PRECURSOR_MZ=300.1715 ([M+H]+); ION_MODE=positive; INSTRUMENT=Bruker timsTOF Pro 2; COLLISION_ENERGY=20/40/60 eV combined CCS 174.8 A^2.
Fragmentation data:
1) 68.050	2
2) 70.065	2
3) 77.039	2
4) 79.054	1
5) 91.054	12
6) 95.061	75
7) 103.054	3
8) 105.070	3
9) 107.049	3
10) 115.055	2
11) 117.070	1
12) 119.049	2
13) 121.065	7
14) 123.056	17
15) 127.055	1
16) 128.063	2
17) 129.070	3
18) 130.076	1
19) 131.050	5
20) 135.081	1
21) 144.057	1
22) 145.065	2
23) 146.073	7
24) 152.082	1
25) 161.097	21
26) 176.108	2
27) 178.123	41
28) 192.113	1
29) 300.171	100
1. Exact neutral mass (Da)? 299.1634
2. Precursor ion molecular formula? C17H22N3O2+
3. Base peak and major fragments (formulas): 178.123 C11H16NO+, 161.097 C11H13O+, 123.056 C6H7N2O+, 95.061 C5H7N2+, 91.054 C7H7+
4. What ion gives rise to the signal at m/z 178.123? C11H16NO+
5. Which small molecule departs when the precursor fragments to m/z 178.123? C6H6N2O
6. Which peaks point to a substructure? 91.054 = benzyl/tropylium
7. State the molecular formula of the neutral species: C17H21N3O2
8. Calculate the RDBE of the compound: 9
9. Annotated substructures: amide; methoxy; benzene ring; pyrrolidine; pyrazole
10. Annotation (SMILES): COc1ccccc1C1CCN(C(=O)Cc2cnn(C)c2)C1
